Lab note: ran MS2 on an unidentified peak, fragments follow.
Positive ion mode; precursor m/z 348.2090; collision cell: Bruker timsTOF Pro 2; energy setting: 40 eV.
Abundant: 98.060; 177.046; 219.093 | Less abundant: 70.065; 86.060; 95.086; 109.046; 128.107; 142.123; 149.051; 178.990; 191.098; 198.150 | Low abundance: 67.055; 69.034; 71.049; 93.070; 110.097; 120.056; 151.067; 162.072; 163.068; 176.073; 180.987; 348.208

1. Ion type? [M+H]+
2. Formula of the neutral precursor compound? C19H26FN3O2
3. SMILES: Cc1ccc(-c2noc(CCCN3CCCC(CO)CC3)n2)cc1F
4. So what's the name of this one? (1-{3-[3-(3-fluoro-4-methylphenyl)-1,2,4-oxadiazol-5-yl]propyl}azepan-4-yl)methanol
